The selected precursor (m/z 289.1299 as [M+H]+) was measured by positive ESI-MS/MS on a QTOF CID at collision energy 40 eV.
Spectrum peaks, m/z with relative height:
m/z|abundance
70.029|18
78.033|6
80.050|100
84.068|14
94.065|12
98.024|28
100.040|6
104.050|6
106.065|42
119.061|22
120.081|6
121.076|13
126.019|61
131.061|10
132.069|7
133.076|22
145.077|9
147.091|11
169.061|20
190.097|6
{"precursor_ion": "C14H17N4O3+", "formula": "C14H16N4O3", "rdbe": "9", "groups": "amide; methoxy; secondary amine; pyridine; piperazine", "smiles": "COc1cc(C(=O)N2CCNC(c3cccnc3)C2)on1"}
